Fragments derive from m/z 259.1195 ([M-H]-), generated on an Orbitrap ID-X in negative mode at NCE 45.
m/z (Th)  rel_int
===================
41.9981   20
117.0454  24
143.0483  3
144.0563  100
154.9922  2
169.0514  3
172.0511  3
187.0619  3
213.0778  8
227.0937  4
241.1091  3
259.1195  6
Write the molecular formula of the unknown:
C13H16N4O2
Fragment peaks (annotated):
227.0937 C12H11N4O-, 213.0778 C11H9N4O-, 187.0619 C9H7N4O-, 144.0563 C8H6N3-, 41.9981 CNO-
What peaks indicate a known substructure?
41.9981 = cyanate
2D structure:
CCC(CO)NC(=O)c1ccc2c(N)ncnc2c1
